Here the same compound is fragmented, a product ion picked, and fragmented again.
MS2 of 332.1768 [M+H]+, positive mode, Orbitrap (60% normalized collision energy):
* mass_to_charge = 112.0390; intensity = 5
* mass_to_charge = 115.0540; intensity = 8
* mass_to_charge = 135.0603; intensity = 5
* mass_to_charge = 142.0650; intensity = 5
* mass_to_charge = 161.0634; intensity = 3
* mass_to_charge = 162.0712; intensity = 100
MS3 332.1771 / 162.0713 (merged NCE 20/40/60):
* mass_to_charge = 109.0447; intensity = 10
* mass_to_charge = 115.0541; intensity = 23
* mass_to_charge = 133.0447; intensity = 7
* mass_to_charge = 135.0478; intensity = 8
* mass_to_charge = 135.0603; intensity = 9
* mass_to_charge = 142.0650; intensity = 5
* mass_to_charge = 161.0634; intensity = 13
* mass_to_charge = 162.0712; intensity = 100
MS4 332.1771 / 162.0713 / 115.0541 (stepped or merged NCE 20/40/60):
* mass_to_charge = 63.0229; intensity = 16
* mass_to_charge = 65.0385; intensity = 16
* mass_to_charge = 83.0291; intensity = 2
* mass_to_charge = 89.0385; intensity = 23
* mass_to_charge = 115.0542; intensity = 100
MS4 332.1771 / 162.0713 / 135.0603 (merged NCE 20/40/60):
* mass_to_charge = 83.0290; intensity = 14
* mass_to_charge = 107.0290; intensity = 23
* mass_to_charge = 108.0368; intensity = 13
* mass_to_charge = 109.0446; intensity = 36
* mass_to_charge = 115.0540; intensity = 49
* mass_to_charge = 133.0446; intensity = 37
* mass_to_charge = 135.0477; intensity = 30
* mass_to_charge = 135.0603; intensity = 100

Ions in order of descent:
C18H23FN3O2+, minus C8H14N2O2 gives C10H9FN+, minus CH2FN gives C9H7+
C18H23FN3O2+, minus C8H14N2O2 gives C10H9FN+, minus CHN gives C9H8F+
{"formula": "C18H22FN3O2", "smiles": "CC(C)NC(=O)C1CC(=O)N(CCc2c[nH]c3ccc(F)cc23)C1"}
